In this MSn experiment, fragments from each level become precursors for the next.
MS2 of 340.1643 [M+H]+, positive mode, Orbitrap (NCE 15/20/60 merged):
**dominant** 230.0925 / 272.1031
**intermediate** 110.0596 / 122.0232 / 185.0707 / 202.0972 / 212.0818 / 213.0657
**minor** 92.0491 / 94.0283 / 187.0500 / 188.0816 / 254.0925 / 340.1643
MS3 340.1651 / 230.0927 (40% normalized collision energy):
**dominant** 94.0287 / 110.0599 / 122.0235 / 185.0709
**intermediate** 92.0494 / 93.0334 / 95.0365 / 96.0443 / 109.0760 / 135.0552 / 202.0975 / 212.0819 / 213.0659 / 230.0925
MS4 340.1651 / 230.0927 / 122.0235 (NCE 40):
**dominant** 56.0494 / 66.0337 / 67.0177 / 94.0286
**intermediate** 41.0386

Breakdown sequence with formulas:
C19H22N3O3+, minus C7H10O gives C12H12N3O2+, minus C6H8N2 gives C6H4NO2+
Formula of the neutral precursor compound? C19H21N3O3
Translate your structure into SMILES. CC(=O)Nc1cccc(NC(=O)c2ccnc(OC3CCCC3)c2)c1
